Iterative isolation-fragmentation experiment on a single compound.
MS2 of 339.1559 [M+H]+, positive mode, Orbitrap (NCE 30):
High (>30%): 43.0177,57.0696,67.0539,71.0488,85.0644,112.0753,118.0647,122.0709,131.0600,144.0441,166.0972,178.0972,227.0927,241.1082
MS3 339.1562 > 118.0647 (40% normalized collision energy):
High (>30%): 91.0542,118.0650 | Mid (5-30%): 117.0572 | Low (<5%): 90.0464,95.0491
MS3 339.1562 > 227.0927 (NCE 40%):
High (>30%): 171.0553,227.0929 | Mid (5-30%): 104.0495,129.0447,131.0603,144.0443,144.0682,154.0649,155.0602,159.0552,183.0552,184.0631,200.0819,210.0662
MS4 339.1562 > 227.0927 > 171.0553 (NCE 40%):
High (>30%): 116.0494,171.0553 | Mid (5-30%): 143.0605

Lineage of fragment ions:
C17H19N6O2+ -(C9H11N5O2)-> C8H8N+
Empirical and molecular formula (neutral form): C17H18N6O2
Structure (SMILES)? O=C(Nc1cnn(CC2CCCO2)c1)c1cn(-c2ccccc2)nn1
